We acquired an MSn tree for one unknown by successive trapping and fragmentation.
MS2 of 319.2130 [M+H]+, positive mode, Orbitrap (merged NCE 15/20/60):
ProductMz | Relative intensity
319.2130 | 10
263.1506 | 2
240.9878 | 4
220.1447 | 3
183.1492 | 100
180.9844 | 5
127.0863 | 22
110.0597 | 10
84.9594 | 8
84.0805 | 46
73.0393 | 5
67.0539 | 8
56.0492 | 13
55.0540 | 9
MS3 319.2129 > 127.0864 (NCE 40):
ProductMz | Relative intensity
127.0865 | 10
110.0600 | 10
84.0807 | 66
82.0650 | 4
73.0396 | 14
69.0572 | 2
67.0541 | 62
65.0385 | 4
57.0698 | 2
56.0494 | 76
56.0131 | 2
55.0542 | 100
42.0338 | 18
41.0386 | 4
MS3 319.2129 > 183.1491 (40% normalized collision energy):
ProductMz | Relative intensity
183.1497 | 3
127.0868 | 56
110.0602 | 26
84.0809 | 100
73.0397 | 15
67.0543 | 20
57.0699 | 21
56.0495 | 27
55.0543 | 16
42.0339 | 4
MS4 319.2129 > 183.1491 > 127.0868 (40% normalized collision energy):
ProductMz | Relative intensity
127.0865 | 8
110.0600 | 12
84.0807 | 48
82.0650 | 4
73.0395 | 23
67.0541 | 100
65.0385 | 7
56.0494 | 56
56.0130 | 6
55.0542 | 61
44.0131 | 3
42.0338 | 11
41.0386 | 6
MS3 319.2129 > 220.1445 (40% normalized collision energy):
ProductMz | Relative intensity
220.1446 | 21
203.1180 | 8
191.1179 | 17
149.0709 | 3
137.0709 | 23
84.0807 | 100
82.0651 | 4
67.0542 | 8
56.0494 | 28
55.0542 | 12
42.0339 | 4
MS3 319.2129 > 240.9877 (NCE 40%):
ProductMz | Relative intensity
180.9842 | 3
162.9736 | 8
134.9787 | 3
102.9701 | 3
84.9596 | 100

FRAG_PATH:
C17H27N4O2+ -(C11H16N2O)-> C6H11N2O+
C17H27N4O2+ -(C7H8N2O)-> C10H19N2O+ -(C4H8)-> C6H11N2O+
C17H27N4O2+ -(C5H9NO)-> C12H18N3O+
Give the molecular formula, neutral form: C17H26N4O2. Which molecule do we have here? N-tert-butyl-3-{[(6-cyclopropylpyridazin-3-yl)oxy]methyl}pyrrolidine-1-carboxamide. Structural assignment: CC(C)(C)NC(=O)N1CCC(COc2ccc(C3CC3)nn2)C1.
